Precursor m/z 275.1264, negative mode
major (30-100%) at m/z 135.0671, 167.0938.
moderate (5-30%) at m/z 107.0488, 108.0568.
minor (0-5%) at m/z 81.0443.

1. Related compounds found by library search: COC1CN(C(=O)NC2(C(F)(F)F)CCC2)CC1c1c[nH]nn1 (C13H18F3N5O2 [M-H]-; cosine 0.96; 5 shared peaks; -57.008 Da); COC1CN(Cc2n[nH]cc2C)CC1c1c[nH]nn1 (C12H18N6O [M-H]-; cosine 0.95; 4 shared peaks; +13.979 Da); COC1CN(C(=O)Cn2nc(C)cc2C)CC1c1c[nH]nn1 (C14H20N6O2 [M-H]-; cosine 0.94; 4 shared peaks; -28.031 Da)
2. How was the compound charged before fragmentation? [M-H]-
3. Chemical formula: C12H16N6O2
4. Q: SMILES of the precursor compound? COC1CN(C(=O)Cn2cccn2)CC1c1c[nH]nn1
5. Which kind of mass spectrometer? Bruker timsTOF Pro 2
6. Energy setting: 40 eV
7. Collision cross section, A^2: 183.1
